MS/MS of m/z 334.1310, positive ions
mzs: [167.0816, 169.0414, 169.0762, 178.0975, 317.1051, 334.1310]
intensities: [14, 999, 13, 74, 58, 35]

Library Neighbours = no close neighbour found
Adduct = [M+H]+
Candidate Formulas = C15H16FN5O3 (0.0 ppm), C17H20ClN3O2 (-2.0 ppm), C8H22ClFN7O2P (-2.4 ppm), C11H20F4N3O2P (+2.4 ppm); 29 CHNOPSFCl formulas within 5 ppm
Formula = C17H20ClN3O2
Rdbe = 9
Groups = amide; benzene ring; pyrazole; aryl chloride
Smiles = CCOc1cc(Cl)ccc1CNC(=O)c1cc(C2CC2)n(C)n1
Instrument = Orbitrap ID-X
Collision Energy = NCE 15%
